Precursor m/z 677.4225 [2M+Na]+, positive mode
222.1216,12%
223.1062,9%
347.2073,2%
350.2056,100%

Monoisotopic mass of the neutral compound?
327.2158
Based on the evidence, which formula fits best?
C16H29N3O4
Inferred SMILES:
CCC(CC)(CC(=O)O)NC(=O)C1CCN(C(=O)N(C)C)CC1
Instrument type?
Bruker timsTOF Pro 2
CE:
stepped 20/40/60 eV
CCS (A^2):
257.8
